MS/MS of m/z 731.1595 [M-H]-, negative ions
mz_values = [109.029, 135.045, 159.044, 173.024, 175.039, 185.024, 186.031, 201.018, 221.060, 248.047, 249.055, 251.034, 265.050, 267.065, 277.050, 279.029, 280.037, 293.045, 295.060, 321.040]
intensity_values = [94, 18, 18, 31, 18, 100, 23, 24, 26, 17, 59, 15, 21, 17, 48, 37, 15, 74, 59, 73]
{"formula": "C37H32O16", "fragments": "321.040 C18H9O6-; 295.060 C17H11O5-; 293.045 C17H9O5-; 279.029 C16H7O5-; 277.050 C17H9O4-; 249.055 C16H9O3-; 185.024 C11H5O3-; 109.029 C6H5O2-", "name": "9'-Methyl lithospermate B", "smiles": "COC(=O)C(Cc1ccc(O)c(O)c1)OC(=O)C=Cc1ccc(O)c2c1C(C(=O)OC(Cc1ccc(O)c(O)c1)C(=O)O)C(c1ccc(O)c(O)c1)O2", "instrument": "Orbitrap ID-X", "collision_energy": "NCE 60"}
